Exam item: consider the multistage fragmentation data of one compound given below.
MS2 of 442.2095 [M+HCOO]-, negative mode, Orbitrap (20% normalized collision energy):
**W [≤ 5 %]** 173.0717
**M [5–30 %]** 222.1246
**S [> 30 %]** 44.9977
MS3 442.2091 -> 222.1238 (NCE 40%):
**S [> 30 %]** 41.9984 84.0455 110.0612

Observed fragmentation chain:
C22H28N5O5- -(C11H12N2O3)-> C11H16N3O2-
1. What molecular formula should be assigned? C21H27N5O3
2. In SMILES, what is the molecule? CC(CNC(=O)N1CCC(NC(=O)C2CC2)CC1)c1nc(-c2ccccc2)no1
3. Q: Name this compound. 4-cyclopropaneamido-N-[2-(3-phenyl-1,2,4-oxadiazol-5-yl)propyl]piperidine-1-carboxamide
